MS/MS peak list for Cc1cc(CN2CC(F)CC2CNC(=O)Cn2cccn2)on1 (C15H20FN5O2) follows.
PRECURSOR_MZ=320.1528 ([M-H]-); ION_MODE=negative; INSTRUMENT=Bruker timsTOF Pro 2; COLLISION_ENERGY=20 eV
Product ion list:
- mz[123.0561]=0.06
- mz[124.0518]=0.26
- mz[135.0536]=0.02
- mz[151.0876]=0.03
- mz[192.0801]=0.12
- mz[192.1020]=0.02
- mz[205.1095]=0.78
- mz[225.1141]=0.03
- mz[225.1235]=0.02
- mz[259.1199]=0.05
- mz[300.1470]=1.00
- mz[320.1527]=0.43
